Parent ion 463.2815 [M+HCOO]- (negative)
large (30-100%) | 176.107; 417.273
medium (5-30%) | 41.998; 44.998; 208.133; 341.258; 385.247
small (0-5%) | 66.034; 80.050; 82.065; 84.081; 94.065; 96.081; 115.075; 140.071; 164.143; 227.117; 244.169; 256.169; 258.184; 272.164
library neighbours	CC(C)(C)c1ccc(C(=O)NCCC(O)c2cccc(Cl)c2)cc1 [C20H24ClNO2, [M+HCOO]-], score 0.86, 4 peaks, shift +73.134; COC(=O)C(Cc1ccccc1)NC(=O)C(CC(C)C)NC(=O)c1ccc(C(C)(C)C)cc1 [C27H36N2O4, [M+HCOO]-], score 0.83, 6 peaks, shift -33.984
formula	C24H38N2O4
groups	ester, amide, methoxy, benzene ring
name	methyl N-((4-tert-butylphenyl)carbonyl)leucylleucinate
smiles	C(=O)(NC(CC(C)C)C(=O)OC)C(CC(C)C)NC(=O)c1ccc(C(C)(C)C)cc1
instrument	Orbitrap ID-X
collision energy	merged NCE 15/20/60
